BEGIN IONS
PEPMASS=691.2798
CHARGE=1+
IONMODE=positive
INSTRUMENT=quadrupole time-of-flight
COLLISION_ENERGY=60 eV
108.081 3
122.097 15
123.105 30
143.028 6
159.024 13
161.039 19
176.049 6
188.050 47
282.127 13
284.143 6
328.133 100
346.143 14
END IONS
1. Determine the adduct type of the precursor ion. [2M+H]+
2. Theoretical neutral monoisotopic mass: 345.1358
3. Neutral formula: C14H23N3O5S
4. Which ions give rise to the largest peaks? 346.143 C14H24N3O5S+, 328.133 C14H22N3O4S+, 284.143 C13H22N3O2S+, 282.127 C13H20N3O2S+, 143.028 C5H7N2OS+, 123.105 C8H13N+, 122.097 C8H12N+
5. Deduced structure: Cc1nc(S(=O)(=O)N2CCC(O)(C(C)(C)C(=O)O)CC2)cn1C
6. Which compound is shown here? 2-{1-[(1,2-dimethyl-1H-imidazol-4-yl)sulfonyl]-4-hydroxypiperidin-4-yl}-2-methylpropanoic acid
